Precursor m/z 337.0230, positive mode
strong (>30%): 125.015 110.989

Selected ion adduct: [M+H]+
Formula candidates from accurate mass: C15H13ClN2OS2 (-0.2 ppm), C10H6Cl2N10 (+1.0 ppm), C11H3F3N8S (+1.1 ppm), C11H11F2N2O4PS (+3.6 ppm); 63 CHNOPSFCl formulas within 5 ppm
Composition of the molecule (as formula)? C15H13ClN2OS2
Q: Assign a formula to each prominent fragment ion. 125.015 C7H6Cl+, 110.989 C5H3OS+
Substructure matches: amide; thioether; benzene ring; thiophene; aryl chloride
Molecular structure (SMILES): N1(C(=O)c2cccs2)CCN=C1SCc1ccccc1Cl
Which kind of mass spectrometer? Orbitrap ID-X
Energy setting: NCE 60%
